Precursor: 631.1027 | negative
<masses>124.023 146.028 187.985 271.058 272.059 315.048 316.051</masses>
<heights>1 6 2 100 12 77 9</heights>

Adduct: [2M-H]-
Formula: C12H16N2O4S2
Fragments: 315.048 C12H15N2O4S2-; 271.058 C11H15N2O2S2-; 146.028 C5H8NO2S-
Smiles: O=C(O)C1CCCN(S(=O)(=O)c2cnc(C3CC3)s2)C1
Instrument: Bruker timsTOF Pro 2
Collision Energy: stepped 20/40/60 eV
Ccs: 240.1
